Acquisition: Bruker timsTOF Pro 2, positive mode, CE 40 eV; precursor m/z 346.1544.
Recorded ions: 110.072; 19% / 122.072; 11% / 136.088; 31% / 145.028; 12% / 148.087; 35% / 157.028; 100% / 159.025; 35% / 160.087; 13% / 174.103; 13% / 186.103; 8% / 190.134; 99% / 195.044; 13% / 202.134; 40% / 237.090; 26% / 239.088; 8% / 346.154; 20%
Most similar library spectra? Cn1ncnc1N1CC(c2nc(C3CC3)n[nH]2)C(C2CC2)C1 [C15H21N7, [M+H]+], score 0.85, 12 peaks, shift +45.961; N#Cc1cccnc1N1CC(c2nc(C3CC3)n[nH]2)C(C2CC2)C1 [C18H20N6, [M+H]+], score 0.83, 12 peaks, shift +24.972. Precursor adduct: [M+H]+. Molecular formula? C16H20ClN7. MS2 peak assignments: 237.090 C11H14ClN4+; 202.134 C12H16N3+; 190.134 C11H16N3+; 160.087 C9H10N3+; 157.028 C5H6ClN4+; 148.087 C8H10N3+; 136.088 C7H10N3+; 110.072 C5H8N3+. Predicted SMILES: Nc1ncnc(N2CC(c3nc(C4CC4)n[nH]3)C(C3CC3)C2)c1Cl.
